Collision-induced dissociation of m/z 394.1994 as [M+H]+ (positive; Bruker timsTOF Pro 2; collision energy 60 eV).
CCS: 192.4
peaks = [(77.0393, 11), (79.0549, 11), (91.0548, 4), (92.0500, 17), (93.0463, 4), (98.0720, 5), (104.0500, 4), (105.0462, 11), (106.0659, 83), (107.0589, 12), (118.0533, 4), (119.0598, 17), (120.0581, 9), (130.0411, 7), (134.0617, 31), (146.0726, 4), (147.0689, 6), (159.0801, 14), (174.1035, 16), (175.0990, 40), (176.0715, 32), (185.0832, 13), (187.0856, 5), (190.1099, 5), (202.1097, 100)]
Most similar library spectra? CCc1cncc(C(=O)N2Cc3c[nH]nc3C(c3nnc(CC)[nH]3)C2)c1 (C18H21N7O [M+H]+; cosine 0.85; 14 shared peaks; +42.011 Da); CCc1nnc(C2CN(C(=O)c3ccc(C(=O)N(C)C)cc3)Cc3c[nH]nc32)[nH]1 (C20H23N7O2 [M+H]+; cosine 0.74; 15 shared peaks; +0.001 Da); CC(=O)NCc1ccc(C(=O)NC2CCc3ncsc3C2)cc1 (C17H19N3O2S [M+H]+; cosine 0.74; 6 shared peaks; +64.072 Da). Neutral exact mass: 393.1913. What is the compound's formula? C20H23N7O2. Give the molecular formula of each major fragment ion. 202.1097 C10H12N5+, 175.0990 C9H11N4+, 106.0659 C7H8N+. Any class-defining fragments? 77.0393 = phenyl. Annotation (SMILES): CCc1nnc(C2CN(C(=O)c3cccc(CNC(C)=O)c3)Cc3c[nH]nc32)[nH]1.
